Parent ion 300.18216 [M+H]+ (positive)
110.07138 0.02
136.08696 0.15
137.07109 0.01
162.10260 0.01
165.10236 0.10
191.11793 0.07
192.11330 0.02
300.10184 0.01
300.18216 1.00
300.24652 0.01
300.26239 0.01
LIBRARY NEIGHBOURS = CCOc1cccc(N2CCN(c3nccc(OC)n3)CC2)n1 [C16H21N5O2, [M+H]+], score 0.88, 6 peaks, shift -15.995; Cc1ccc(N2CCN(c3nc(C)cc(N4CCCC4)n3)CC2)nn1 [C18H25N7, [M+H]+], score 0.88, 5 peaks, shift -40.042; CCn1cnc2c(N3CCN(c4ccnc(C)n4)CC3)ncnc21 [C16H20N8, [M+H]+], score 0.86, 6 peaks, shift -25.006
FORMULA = C16H21N5O
FRAGMENTS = 191.11793 C11H15N2O+, 165.10236 C9H13N2O+, 136.08696 C7H10N3+
SMILES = c1nc(C)cc(N2CCN(c3ncccc3OCC)CC2)n1
INSTRUMENT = Orbitrap ID-X
COLLISION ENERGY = NCE 20%
